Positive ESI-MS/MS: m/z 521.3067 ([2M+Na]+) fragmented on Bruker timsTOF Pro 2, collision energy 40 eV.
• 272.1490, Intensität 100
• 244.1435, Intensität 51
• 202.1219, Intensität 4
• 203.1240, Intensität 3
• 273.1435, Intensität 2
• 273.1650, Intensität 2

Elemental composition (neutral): C12H19N5O
